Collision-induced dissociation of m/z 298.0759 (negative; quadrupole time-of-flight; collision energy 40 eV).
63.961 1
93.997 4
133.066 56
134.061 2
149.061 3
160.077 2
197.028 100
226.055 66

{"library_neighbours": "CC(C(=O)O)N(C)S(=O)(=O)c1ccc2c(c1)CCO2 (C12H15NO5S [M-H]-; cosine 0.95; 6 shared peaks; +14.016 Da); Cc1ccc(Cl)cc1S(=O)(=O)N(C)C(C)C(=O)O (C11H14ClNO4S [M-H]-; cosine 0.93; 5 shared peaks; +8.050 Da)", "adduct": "[M-H]-", "formula": "C13H17NO5S", "fragments": "226.055 C10H12NO3S-, 197.028 C9H9O3S-, 133.066 C9H9O-", "smiles": "CC1Cc2cc(S(=O)(=O)N(C)C(C)C(=O)O)ccc2O1", "name": "2-(N-methyl-2-methyl-2,3-dihydro-1-benzofuran-5-sulfonamido)propanoic acid"}
